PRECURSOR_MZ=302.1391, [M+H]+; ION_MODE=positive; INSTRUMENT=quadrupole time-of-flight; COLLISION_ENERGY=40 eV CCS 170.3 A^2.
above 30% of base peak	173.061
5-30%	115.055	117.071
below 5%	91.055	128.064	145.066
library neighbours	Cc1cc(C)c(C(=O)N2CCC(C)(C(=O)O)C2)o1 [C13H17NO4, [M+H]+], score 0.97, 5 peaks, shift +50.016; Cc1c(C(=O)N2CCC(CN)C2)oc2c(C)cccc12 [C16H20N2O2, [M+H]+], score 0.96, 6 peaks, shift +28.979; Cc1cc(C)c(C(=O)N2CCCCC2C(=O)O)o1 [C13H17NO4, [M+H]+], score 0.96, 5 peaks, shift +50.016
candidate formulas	C8H21FN5O4P (+1.0 ppm), C17H19NO4 (+1.4 ppm), C11H20N5O3P (+4.8 ppm), C8H24N5O3PS (-6.4 ppm); 32 CHNOPSFCl formulas within 10 ppm
formula	C17H19NO4
smiles	Cc1c(C(=O)N2CCC(C)(C(=O)O)C2)oc2c(C)cccc12
